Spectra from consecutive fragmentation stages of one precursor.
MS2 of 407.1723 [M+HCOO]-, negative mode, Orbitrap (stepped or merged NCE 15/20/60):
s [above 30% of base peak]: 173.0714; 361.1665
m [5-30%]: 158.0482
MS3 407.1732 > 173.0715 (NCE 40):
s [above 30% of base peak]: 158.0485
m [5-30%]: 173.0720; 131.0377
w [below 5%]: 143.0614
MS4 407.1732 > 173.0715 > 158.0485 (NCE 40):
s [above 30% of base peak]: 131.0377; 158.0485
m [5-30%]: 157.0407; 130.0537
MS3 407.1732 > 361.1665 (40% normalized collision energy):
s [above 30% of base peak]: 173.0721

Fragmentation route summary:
C22H23N4O4- -(C12H14N2O3)-> C10H9N2O- -(CH3)-> C9H6N2O-
C22H23N4O4- -(CH2O2)-> C21H21N4O2-
Determine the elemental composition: C21H22N4O2
Structural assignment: Cn1c(=O)ccc2ccc(NC(=O)NCCN3CCc4ccccc43)cc21
